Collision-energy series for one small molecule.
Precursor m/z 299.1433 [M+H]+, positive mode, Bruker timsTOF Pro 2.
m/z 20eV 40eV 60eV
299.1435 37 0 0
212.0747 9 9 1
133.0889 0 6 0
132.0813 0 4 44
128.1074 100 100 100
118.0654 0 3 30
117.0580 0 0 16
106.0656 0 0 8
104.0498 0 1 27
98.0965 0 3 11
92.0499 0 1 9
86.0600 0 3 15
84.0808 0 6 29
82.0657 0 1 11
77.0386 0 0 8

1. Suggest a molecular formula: C14H22N2O3S
2. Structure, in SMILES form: CC(CN1CCOCC1)Nc1ccccc1S(C)(=O)=O
